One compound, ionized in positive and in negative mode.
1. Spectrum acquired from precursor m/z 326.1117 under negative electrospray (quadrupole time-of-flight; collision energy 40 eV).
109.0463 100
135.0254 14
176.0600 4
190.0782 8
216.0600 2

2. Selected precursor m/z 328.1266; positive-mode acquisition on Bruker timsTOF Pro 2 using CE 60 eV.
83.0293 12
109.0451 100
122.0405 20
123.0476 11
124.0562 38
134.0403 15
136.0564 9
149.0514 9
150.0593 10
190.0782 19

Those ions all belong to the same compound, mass 327.1190 from 326.1117 as [M-H]-, 327.1193 from 328.1266 as [M+H]+.
What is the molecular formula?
C18H15F2N3O
For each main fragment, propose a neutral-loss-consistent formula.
from the [M+H]+ precursor, 134.0403 C8H5FN+, 124.0562 C7H7FN+, 123.0476 C7H6FN+, 122.0405 C7H5FN+, 109.0451 C7H6F+
Top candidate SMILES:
Cn1cnc(-c2ccc(F)cc2)c1NC(=O)Cc1ccc(F)cc1
